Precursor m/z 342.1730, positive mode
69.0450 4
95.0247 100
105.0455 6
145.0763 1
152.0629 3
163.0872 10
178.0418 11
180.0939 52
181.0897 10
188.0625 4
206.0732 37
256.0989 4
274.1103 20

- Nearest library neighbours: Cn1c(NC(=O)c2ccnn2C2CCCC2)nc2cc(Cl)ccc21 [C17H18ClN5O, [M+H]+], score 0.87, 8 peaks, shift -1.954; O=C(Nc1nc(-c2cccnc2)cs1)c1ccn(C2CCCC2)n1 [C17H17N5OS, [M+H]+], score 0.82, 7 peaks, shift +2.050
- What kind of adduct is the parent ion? [M+H]+
- Which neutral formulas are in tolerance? C18H20FN5O (+1.6 ppm), C10H27N7O2S2 (-3.1 ppm), C20H23NO4 (+8.8 ppm); 37 CHNOPSFCl formulas within 10 ppm
- What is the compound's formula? C18H20FN5O
- Putative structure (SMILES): CCn1c(NC(=O)c2ccnn2C2CCCC2)nc2ccc(F)cc21
- Name: 1-cyclopentyl-N-(1-ethyl-6-fluoro-1H-1,3-benzodiazol-2-yl)-1H-pyrazole-5-carboxamide
- Instrument: Bruker timsTOF Pro 2
- Energy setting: 40 eV
- Collision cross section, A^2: 185.7
